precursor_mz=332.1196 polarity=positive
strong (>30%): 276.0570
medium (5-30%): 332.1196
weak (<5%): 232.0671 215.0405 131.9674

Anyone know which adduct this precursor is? [M+H]+
Which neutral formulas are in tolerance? C14H22ClN3O2S (+0.6 ppm), C13H22N3O3PS (+1.1 ppm), C11H17N5O7 (-1.4 ppm), C9H17ClF3N7O (-3.6 ppm), C23H13N3 (+4.2 ppm); 32 CHNOPSFCl formulas within 5 ppm
Molecular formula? C14H22ClN3O2S
What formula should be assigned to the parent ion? C14H23ClN3O2S+
Which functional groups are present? tertiary amine; carbamate; piperidine; thiazole; aryl chloride
Give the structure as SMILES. CC(C)(C)OC(=O)NC1CCN(Cc2cnc(Cl)s2)CC1
Which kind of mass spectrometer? Orbitrap ID-X
Which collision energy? NCE 15
